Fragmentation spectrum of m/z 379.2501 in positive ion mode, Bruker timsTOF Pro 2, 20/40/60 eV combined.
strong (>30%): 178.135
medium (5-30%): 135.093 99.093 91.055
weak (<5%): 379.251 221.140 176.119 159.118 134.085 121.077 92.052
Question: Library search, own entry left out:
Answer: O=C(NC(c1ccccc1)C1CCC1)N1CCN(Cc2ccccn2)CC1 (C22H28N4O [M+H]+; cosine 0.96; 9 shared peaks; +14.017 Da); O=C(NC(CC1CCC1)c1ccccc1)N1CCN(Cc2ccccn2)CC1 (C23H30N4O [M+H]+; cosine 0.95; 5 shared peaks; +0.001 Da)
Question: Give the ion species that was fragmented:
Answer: [M+H]+
Question: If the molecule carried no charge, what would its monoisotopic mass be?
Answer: 378.2420
Question: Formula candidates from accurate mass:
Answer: C23H30N4O (+2.3 ppm), C15H34N6O3S (+4.0 ppm), C22H34O5 (+5.8 ppm), C20H34N4OS (-6.6 ppm), C21H40Cl2O (-7.4 ppm); 30 CHNOPSFCl formulas within 10 ppm
Question: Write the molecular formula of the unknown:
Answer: C23H30N4O
Question: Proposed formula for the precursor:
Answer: C23H31N4O+
Question: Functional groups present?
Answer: tertiary amine, urea, benzene ring, pyridine, piperazine
Question: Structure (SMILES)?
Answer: O=C(NC(c1ccccc1)C1CCCC1)N1CCN(Cc2ccccn2)CC1
